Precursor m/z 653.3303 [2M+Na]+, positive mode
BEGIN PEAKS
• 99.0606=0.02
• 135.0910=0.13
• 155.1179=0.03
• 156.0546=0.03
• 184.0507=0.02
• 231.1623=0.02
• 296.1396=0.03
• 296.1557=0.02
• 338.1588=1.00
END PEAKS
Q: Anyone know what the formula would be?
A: C16H21N5O2
Q: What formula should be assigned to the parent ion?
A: C32H42N10NaO4+
Q: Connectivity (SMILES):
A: Cc1ccnc(-c2noc(CN3CCNC(=O)CC3(C)C)n2)c1
Q: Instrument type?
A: Bruker timsTOF Pro 2
Q: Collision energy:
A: 60 eV
Q: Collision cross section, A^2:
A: 240.1
